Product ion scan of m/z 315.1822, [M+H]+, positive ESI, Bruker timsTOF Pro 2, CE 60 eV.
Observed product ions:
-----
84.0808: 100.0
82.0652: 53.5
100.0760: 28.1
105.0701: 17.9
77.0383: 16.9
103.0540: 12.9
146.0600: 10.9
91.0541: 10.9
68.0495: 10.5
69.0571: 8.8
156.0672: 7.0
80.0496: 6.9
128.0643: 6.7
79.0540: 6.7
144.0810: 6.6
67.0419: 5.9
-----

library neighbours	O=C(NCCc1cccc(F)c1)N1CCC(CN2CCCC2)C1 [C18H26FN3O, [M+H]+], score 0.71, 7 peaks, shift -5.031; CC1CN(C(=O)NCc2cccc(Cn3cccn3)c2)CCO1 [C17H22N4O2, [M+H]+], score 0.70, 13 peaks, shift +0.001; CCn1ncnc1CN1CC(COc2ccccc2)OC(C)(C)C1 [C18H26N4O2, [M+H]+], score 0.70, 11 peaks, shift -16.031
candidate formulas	C17H22N4O2 (+2.1 ppm), C12H22F4N4O (+6.2 ppm), C14H28F2O3S (+7.0 ppm); 28 CHNOPSFCl formulas within 10 ppm
formula	C17H22N4O2
fragments	105.0701 C8H9+; 100.0760 C5H10NO+; 84.0808 C5H10N+; 82.0652 C5H8N+; 77.0383 C6H5+
groups	alcohol, urea, benzene ring, pyrrolidine, pyrazole
smiles	CC1(O)CCN(C(=O)NCc2cccc(Cn3cccn3)c2)C1
